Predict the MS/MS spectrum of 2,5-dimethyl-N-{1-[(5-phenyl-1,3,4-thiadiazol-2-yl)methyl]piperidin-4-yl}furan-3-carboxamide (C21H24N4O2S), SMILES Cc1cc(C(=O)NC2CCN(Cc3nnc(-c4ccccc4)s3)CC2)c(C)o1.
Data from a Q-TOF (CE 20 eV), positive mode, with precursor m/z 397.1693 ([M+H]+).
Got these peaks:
123.0445:6[C7H7O2+] 192.1024:13[C11H14NO2+] 235.1447:100[C13H19N2O2+] 397.1695:25[C21H25N4O2S+]
CCS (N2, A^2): 202.4
